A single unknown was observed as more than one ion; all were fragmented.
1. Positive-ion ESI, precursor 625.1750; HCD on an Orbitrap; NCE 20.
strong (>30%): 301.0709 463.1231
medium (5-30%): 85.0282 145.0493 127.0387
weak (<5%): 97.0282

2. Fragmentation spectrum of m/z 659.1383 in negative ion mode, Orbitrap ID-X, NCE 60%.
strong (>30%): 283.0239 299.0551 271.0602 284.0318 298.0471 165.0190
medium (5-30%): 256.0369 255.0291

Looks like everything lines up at 624.1677 from 625.1750 as [M+H]+, 624.1689 from 659.1383 as [M+Cl]- neutral.
Q: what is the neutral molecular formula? C28H32O16. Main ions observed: from the [M+Cl]- precursor, 299.0551 C16H11O6-, 271.0602 C15H11O5-. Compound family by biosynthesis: Shikimates and Phenylpropanoids > Flavonoids > Flavonols. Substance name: Complanatuside. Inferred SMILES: COc1cc(O)c2c(=O)c(OC3OC(CO)C(O)C(O)C3O)c(-c3ccc(OC4OC(CO)C(O)C(O)C4O)cc3)oc2c1.
